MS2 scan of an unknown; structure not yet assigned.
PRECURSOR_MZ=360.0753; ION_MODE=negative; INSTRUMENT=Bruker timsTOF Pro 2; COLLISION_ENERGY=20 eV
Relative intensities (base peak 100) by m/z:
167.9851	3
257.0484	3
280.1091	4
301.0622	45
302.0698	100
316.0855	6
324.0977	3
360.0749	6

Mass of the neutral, [M-H]- basis: 360.0753 + 1.0073 = 361.0826 Da
Filtering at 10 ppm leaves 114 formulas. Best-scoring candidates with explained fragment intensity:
C17H16ClN3O4 -1.0 ppm, 100%
C12H17Cl2N7O2 +1.4 ppm, 100%
C9H18Cl2FN7O3 -1.8 ppm, 100%
C11H17ClN7O3P +1.9 ppm, 100%
Fragment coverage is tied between C17H16ClN3O4 and C12H17Cl2N7O2; the assignment is C17H16ClN3O4 (-1.0 ppm, RDBE 11).
Going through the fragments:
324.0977 C17H14N3O4-, loss of hydrogen chloride (ClH)
316.0855 C16H15ClN3O2-, loss of carbon dioxide (CO2)
302.0698 C15H13ClN3O2-, loss of C2H2O2
280.1091 C16H14N3O2-, loss of CHClO2
257.0484 C14H10ClN2O-, loss of C3H5NO3
Candidate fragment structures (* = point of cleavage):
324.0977 *c1cc(NC(=O)C2CCc3ncncc3C2)ccc1OCC(=O)O
316.0855 *COc1ccc(NC(=O)C2CCc3ncncc3C2)cc1Cl
302.0698 *Oc1ccc(NC(=O)C2CCc3ncncc3C2)cc1Cl
280.1091 *COc1ccc(NC(=O)C2CCc3ncncc3C2)cc1*
The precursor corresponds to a C17H16ClN3O4 species with structure O=C(O)COc1ccc(NC(=O)C2CCc3ncncc3C2)cc1Cl.
